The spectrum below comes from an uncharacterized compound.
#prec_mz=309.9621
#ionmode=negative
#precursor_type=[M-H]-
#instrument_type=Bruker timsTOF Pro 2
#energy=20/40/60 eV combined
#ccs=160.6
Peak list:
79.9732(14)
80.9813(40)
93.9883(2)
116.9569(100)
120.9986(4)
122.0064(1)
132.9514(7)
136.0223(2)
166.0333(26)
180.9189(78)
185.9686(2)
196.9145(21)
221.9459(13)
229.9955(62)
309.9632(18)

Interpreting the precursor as [M-H]- gives M = 309.9621 + 1.0073, i.e. 310.9694 Da.
Of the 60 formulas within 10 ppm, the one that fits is C9H10ClNO5S2 (+1.6 ppm, RDBE 5).
How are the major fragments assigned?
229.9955 C8H8NO3S2-, loss of CHClO2
180.9189 C4H2ClO2S2-, loss of C5H7NO3
116.9569 C4H2ClS-, loss of C5H7NO5S
80.9813 C4HS-, loss of C5H8ClNO5S
79.9732 C4S-, loss of C5H9ClNO5S
Q: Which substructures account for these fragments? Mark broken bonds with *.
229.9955 *c1ccc(S(=O)(=O)N2CCOCC2*)s1
180.9189 *S(=O)(=O)c1ccc(Cl)s1
116.9569 *c1ccc(Cl)s1
80.9813 *c1ccc(*)s1
So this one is 4-[(5-chlorothiophen-2-yl)sulfonyl]morpholine-3-carboxylic acid, C9H10ClNO5S2, with SMILES O=C(O)C1COCCN1S(=O)(=O)c1ccc(Cl)s1.
